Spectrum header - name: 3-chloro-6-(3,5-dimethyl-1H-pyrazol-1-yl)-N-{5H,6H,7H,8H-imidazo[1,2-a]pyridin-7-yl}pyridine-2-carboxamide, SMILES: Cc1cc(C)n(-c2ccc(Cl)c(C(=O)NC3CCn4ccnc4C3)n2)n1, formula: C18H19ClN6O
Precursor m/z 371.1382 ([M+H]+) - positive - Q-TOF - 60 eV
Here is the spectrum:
intense, >30%: [121.0764]
moderate, 5-30%: [106.0529, 119.0608]
faint, <5%: [81.0453, 164.0822, 171.0792]
Ion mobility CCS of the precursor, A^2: 189.3
